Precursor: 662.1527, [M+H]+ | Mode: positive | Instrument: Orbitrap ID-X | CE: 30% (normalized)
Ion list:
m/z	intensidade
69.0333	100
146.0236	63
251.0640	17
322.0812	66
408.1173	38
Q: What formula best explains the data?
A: C32H23ClF3N7O4
Q: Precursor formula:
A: C32H24ClF3N7O4+
Q: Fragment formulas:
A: 69.0333 C4H5O+
Q: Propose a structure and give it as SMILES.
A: O=C(Nc1cccc(-c2nc(-c3ccc(NC(=O)c4cccnc4)cc3Cl)no2)c1)Nc1ccc(NC(=O)C2CC2)c(C(F)(F)F)c1
Q: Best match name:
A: EGFR-IN-8
